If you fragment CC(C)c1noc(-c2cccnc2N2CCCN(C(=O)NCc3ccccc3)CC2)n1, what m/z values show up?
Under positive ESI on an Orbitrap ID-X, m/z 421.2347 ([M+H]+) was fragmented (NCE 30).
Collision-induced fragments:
> 30 %: 288.1822, 314.1614
5–30 %: 135.0803, 161.0709, 204.1132, 231.1241
≤ 5 %: 203.0925, 272.1145
